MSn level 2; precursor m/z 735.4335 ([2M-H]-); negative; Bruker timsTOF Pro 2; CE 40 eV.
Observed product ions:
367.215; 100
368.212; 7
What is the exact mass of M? 368.2212
Determine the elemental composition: C21H28N4O2
Precursor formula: C42H55N8O4-
